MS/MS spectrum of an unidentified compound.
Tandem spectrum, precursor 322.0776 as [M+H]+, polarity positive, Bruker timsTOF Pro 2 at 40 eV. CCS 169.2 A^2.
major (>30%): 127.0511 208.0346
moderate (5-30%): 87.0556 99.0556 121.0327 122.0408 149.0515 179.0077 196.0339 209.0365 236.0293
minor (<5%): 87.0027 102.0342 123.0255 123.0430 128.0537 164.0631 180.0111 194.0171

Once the [M+H]+ adduct is accounted for, M = 322.0776 - 1.0073 = 321.0703 Da.
Even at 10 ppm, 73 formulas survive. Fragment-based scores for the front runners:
C14H16N3O2PS +0.7 ppm, 100%
C13H12FN5O2S +2.3 ppm, 100%
C11H14F2N3O4P +4.1 ppm, 100%
C8H13ClFN9S +5.0 ppm, 100%
Fragment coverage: C13H12FN5O2S equals C14H16N3O2PS. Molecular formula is C13H12FN5O2S (+2.3 ppm, RDBE 10).
Main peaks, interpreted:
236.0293 C10H7FN3OS+, loss of C3H6N2O
208.0346 C9H7FN3S+, loss of C4H6N2O2
196.0339 C8H7FN3S+, loss of C5H6N2O2
179.0077 C8H4FN2S+, loss of C5H9N3O2
127.0511 C5H7N2O2+, loss of C8H6FN3S
99.0556 C4H7N2O+, loss of C9H6FN3OS
87.0556 C3H7N2O+, loss of C10H6FN3OS
Best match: O=C(CSc1nnc(-c2ccccc2F)[nH]1)N1CCNC1=O [C13H12FN5O2S]
